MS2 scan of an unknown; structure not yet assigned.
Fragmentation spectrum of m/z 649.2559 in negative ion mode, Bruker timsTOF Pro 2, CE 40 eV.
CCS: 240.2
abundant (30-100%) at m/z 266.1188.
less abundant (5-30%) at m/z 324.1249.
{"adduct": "[2M-H]-", "formula": "C19H19NO4", "name": "2-[4-(5-methyl-1,2,3,4-tetrahydroquinoline-1-carbonyl)phenoxy]acetic acid", "smiles": "Cc1cccc2c1CCCN2C(=O)c1ccc(OCC(=O)O)cc1"}
